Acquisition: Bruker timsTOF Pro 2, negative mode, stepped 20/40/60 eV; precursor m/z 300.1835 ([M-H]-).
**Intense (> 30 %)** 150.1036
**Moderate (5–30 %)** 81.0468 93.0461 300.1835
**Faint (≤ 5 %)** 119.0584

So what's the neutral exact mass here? 301.1903. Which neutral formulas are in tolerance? C8H25ClFN9 (+0.8 ppm), C16H23N5O (+1.7 ppm), C16H31NS2 (+3.3 ppm), C15H28ClN3O (-4.4 ppm), C11H23F4N5 (+6.0 ppm); 10 CHNOPSFCl formulas within 10 ppm. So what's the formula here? C16H23N5O. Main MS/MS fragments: 150.1036 C8H12N3-; 93.0461 C5H5N2-; 81.0468 C4H5N2-. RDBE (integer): 8. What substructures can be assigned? amide, piperidine, imidazole, pyrazole. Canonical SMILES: Cc1nccn1CCCC(=O)N1CCCC(c2ccn[nH]2)C1.
